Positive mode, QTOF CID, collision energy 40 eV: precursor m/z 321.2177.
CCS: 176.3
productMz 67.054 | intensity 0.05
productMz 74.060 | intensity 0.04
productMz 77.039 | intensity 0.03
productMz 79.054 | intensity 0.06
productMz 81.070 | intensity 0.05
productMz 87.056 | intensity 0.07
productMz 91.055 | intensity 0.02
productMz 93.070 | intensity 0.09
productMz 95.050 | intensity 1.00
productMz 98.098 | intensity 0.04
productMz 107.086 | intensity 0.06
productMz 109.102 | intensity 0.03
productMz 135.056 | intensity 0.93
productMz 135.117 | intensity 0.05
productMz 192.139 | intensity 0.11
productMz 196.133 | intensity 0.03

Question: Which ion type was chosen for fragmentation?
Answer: [M+H]+
Question: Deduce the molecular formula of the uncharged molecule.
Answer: C18H28N2O3
Question: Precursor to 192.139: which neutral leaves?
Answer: C6H11NO2
Question: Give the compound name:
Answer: 3-methyl-3-[(5-methylfuran-2-yl)methyl]-1-{1-oxaspiro[5.5]undecan-4-yl}urea
Question: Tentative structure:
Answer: Cc1ccc(CN(C)C(=O)NC2CCOC3(CCCCC3)C2)o1
